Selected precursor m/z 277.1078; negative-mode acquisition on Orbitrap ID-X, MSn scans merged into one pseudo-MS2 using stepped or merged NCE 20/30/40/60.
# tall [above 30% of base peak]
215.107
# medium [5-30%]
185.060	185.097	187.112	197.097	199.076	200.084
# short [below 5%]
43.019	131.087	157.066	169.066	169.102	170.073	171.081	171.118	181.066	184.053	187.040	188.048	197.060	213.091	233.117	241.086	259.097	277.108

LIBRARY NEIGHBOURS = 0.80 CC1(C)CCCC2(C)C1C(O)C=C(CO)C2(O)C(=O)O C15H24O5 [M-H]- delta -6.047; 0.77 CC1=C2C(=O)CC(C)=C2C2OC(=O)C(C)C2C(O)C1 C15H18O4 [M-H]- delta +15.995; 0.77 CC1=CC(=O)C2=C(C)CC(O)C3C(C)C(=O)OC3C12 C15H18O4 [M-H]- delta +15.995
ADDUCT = [M-H]-
FORMULA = C15H18O5
FRAGMENTS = 215.107 C14H15O2-; 199.076 C13H11O2-; 185.097 C13H13O-
CLASS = Lactones / Gamma butyrolactones
NP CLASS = Terpenoids; Sesquiterpenoids; Guaiane sesquiterpenoids
SMILES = CC1=C2C(=O)C=C(CO)C2C2OC(=O)C(C)C2C(O)C1
NAME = 11beta,13-Dihydrolactucin
REPORTED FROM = Cichorium intybus, Cichorium endivia and 12 more
